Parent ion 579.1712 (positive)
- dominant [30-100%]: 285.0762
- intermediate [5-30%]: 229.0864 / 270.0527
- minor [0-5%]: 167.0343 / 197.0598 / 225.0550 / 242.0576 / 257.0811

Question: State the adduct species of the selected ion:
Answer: [M+H]+
Question: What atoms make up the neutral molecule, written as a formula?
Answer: C27H30O14
Question: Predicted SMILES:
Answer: COc1cc2c(=O)c(-c3ccc(O)cc3)coc2cc1OC1OC(COC2OCC(O)C(O)C2O)C(O)C(O)C1O
Question: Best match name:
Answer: 6''-O-xylosyl-glycitin
Question: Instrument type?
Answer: Orbitrap ID-X
Question: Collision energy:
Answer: NCE 60
